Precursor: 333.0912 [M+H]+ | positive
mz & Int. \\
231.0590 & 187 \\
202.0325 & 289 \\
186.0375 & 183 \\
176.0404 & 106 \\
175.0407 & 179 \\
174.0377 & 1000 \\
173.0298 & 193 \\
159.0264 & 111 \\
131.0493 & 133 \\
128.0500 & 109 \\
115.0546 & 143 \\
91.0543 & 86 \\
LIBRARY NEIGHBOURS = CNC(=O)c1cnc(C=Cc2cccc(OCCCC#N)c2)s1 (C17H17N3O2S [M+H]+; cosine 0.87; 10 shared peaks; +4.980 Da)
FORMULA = C16H16N2O4S
RDBE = 10
GROUPS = carboxylic acid; amide; benzene ring; thiazole
SMILES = CNC(=O)c1cnc(C=Cc2cccc(OCCC(=O)O)c2)s1
INSTRUMENT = Bruker timsTOF Pro 2
COLLISION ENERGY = 60 eV
CCS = 186.7
